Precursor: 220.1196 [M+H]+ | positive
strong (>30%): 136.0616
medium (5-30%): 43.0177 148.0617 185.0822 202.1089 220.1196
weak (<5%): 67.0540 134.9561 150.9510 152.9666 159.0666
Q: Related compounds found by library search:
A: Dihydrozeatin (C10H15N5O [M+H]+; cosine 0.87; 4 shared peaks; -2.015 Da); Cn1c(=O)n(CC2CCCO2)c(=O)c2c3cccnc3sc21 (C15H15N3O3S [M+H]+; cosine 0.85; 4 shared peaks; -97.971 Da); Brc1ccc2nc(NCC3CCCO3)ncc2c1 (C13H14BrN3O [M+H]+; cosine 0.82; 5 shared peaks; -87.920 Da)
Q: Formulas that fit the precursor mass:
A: C10H13N5O (+1.4 ppm), C10H21NS2 (+3.6 ppm), C7H14FN5O2 (-3.8 ppm)
Q: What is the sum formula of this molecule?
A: C10H13N5O
Q: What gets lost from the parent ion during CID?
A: H2O (water) to 202.1089
Q: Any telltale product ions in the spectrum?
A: 136.0616 = protonated adenine
Q: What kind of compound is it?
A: Organoheterocyclic compounds > Imidazopyrimidines
Q: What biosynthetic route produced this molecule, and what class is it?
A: Alkaloids; Pseudoalkaloids
Q: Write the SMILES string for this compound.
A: CC(=CCNc1ncnc2nc[nH]c12)CO
Q: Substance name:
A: trans-Zeatin
Q: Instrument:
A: Orbitrap ID-X
Q: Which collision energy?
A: NCE 30%
